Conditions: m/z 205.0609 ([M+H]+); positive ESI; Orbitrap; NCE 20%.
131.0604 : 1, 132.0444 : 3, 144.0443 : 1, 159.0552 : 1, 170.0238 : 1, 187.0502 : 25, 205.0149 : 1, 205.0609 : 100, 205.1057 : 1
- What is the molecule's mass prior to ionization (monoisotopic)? 204.0535
- Formula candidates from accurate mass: C10H8N2O3 (+0.6 ppm), C5H11F3N2OS (-3.9 ppm), C6H12F3O2P (+4.5 ppm), C7H9FN2O4 (-5.0 ppm); 7 CHNOPSFCl formulas within 5 ppm
- Proposed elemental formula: C10H8N2O3
- Fragment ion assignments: 187.0502 C10H7N2O2+
- Proposed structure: O=C(O)C1=NNC(=O)C1c1ccccc1
